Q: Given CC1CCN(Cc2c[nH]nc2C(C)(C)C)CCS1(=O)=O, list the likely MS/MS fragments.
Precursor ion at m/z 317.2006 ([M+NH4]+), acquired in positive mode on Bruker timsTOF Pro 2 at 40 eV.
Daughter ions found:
    82.066|55
    84.081|1000
    110.097|26
    120.081|27
    125.108|30
    155.119|48
    163.087|231
    175.087|83
    187.087|32
    202.099|43
    203.107|82
    204.114|55
    229.121|55
    258.160|223
    300.171|79
CCS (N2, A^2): 182.2
